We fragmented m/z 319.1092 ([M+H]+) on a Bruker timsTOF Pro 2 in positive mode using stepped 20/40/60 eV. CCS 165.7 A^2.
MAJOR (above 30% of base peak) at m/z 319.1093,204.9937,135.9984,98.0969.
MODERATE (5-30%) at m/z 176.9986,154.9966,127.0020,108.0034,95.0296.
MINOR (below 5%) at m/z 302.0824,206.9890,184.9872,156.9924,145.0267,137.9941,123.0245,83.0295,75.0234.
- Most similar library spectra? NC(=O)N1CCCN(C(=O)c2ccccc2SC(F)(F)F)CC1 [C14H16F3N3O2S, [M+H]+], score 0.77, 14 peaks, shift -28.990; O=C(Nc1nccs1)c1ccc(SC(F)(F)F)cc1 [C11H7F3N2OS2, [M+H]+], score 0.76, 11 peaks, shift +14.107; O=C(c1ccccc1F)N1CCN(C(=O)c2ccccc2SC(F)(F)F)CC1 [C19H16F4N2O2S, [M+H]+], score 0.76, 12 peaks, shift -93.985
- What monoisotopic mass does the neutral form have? 318.1014
- Formula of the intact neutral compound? C14H17F3N2OS
- Product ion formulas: 204.9937 C8H4F3OS+, 176.9986 C7H4F3S+, 98.0969 C6H12N+
- Structure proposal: O=C(NCC1CCNCC1)c1ccccc1SC(F)(F)F
